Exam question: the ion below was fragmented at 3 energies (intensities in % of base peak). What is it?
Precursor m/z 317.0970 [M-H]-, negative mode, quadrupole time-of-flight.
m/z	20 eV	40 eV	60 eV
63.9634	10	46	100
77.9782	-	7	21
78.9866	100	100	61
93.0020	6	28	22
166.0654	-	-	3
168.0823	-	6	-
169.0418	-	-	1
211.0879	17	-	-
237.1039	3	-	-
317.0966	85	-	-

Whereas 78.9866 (CH3O2S-) is the most intense fragment under gentle conditions, 63.9634 (O2S-) prevails under harsh ones.
fragments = 211.0879 C13H11N2O-; 93.0020 C2H5O2S-; 78.9866 CH3O2S-; 77.9782 CH2O2S-; 63.9634 O2S-
formula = C16H18N2O3S
smiles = c12ccccc1nc(C1CC1)cc2C(=O)NCCS(C)(=O)=O
